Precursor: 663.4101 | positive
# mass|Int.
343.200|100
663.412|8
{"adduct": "[2M+Na]+", "formula": "C18H28N2O3", "instrument": "Bruker timsTOF Pro 2", "collision_energy": "20 eV", "ccs": "265.3"}
